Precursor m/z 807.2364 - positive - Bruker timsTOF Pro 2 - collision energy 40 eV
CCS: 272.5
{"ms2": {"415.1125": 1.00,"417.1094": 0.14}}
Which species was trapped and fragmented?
[2M+Na]+
Formula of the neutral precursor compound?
C19H24N2O3S2
Deduce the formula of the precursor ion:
C38H48N4NaO6S4+
